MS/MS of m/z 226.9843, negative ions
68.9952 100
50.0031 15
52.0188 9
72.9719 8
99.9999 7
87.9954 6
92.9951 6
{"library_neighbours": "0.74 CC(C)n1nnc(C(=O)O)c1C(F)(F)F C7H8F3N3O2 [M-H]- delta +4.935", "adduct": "[M-H]-", "formula": "C6H4ClF3N2O2", "fragments": "68.9952 CF3-", "smiles": "Cn1nc(C(=O)O)c(Cl)c1C(F)(F)F", "instrument": "Orbitrap ID-X", "collision_energy": "60% (normalized)"}
